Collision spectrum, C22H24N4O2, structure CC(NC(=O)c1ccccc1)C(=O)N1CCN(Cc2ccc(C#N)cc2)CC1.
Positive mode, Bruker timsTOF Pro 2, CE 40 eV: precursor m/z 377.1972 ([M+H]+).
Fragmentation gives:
strong (>30%): 105.0338 [C7H5O+] 202.1345 [C12H16N3+]
medium (5-30%): 77.0387 [C6H5+] 85.0762 [C4H9N2+] 86.0836 [C4H10N2+] 116.0500 [C8H6N+] 148.0765 [C9H10NO+]
CCS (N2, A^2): 191.7
